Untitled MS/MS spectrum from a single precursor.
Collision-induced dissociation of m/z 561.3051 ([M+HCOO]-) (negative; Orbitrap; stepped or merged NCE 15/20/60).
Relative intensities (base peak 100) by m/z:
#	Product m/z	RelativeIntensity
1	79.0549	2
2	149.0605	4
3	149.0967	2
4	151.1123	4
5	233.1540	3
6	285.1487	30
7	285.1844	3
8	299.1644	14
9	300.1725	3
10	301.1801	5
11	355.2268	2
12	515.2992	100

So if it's [M+HCOO]-, the molecule itself is 561.3051 - 44.9982 = 516.3069 Da.
Against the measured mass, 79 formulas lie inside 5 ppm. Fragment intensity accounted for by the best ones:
C29H47F3S2 -0.4 ppm, 98%
C28H50Cl2N2S -0.5 ppm, 98%
C27H36N10O -0.9 ppm, 100%
C29H39F3N4O -1.4 ppm, 100%
C30H44O7 -3.5 ppm, 98%
Coverage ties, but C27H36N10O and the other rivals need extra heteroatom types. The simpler C30H44O7 is right (-3.5 ppm; RDBE 9).
The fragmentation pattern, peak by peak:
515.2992 C30H43O7-, loss of formic acid from the adduct (CH2O2)
301.1801 C19H25O3-, loss of C12H20O6
299.1644 C19H23O3-, loss of C12H22O6
285.1844 C19H25O2-, loss of C12H20O7
285.1487 C18H21O3-, loss of C13H24O6
151.1123 C10H15O-, loss of C21H30O8
149.0605 C9H9O2-, loss of C22H36O7
Biosynthetic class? Terpenoids; Triterpenoids
Which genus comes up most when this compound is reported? Ganoderma
Pretty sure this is Ganoderic acid A, C30H44O7, SMILES CC(CC(=O)CC(C)C1CC(O)C2(C)C3=C(C(=O)CC12C)C1(C)CCC(=O)C(C)(C)C1CC3O)C(=O)O.
